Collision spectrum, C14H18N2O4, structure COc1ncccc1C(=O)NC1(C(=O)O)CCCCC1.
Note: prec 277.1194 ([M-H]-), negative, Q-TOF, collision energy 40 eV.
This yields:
**HIGH [over 30%]** 78.034 [C5H4N-], 158.048, 201.102 [C12H13N2O-]
**MID [5 to 30%]** 106.029 [C6H4NO-], 132.034 [C7H4N2O-], 133.041 [C7H5N2O-], 231.114 [C13H15N2O2-]
**LOW [up to 5%]** 108.046 [C6H6NO-], 146.046, 172.064 [C10H8N2O-]
